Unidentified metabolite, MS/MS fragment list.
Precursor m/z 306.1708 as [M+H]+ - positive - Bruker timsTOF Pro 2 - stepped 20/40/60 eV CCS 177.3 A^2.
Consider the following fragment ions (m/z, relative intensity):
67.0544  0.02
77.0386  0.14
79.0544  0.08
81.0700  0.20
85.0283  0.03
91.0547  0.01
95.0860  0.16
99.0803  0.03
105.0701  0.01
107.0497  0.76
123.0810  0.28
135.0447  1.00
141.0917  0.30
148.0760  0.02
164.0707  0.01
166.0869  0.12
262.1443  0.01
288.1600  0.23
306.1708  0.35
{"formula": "C17H23NO4", "groups": "carboxylic acid, amide, benzene ring", "smiles": "CC1CCC(CCC(=O)N(C)Cc2ccc(C(=O)O)cc2)O1"}
